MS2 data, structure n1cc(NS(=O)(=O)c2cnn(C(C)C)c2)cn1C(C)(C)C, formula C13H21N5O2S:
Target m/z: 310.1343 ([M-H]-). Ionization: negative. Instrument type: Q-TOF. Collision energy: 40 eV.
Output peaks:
109.077|0.34 C6H9N2-;173.039|1.00 C6H9N2O2S-;253.064|0.21 C9H11N5O2S-;254.072|0.06 C9H12N5O2S-;310.136|0.03 C13H20N5O2S-
